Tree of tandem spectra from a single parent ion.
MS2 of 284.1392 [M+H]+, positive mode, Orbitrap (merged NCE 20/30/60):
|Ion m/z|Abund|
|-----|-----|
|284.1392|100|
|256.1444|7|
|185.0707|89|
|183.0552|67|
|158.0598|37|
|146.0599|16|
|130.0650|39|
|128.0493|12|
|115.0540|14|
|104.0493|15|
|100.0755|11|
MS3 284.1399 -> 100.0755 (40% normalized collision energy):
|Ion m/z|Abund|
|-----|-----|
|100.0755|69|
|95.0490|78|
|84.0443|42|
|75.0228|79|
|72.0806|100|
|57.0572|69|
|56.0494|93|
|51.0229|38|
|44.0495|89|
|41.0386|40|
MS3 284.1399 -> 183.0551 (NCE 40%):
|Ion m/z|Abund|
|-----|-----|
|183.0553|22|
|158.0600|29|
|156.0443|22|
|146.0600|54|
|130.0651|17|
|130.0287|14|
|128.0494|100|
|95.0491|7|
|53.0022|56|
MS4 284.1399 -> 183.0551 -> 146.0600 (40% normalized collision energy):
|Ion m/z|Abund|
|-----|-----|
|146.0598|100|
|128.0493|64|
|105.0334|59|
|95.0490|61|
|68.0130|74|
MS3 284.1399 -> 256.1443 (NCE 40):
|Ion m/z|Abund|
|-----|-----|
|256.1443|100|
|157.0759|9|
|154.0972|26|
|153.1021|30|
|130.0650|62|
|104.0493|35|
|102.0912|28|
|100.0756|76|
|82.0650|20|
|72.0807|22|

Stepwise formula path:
C16H18N3O2+ -(C11H8N2O)-> C5H10NO+
C16H18N3O2+ -(C5H11NO)-> C11H7N2O+
C16H18N3O2+ -(CO)-> C15H18N3O+
formula: C16H17N3O2
smiles: CC1CN(C(=O)c2cncnc2-c2ccccc2)CCO1
